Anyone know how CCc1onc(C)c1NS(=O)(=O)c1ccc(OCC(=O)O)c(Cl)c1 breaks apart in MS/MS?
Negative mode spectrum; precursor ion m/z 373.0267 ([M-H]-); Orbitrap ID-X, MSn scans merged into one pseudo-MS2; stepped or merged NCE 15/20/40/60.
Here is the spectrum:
> 30 % at m/z 125.988 [C6H3ClO-]	126.996 [C6H4ClO-]	141.983	189.950 [C6H3ClO3S-]	315.021 [C12H12ClN2O4S-].
5–30 % at m/z 190.957 [C6H4ClO3S-].
≤ 5 % at m/z 149.024 [C8H5O3-].
